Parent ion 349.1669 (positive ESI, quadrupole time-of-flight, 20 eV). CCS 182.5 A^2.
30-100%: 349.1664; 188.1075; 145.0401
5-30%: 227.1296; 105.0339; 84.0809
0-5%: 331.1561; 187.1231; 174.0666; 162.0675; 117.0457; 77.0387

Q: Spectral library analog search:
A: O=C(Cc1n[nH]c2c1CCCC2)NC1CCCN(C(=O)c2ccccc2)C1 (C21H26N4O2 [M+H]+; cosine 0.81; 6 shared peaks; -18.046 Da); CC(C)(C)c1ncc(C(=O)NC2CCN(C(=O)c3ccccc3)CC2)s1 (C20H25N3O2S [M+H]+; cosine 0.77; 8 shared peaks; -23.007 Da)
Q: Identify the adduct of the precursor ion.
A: [M+H]+
Q: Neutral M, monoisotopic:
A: 348.1586
Q: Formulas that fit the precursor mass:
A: C10H27ClFN6O2P (-2.7 ppm), C20H20N4O2 (+2.9 ppm), C12H27F2N2O5P (-8.4 ppm); 60 CHNOPSFCl formulas within 10 ppm
Q: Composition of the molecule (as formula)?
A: C20H20N4O2
Q: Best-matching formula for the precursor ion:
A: C20H21N4O2+
Q: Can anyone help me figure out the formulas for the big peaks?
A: 227.1296 C13H15N4+, 188.1075 C12H14NO+, 145.0401 C8H5N2O+, 105.0339 C7H5O+, 84.0809 C5H10N+
Q: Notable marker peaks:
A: 105.0339 = benzoyl, 84.0809 = tetrahydropyridinium (piperidine type)
Q: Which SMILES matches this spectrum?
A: O=C(NC1CCN(C(=O)c2ccccc2)CC1)c1cc2cccn2cn1
Q: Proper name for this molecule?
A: N-(1-benzoylpiperidin-4-yl)pyrrolo[1,2-c]pyrimidine-3-carboxamide
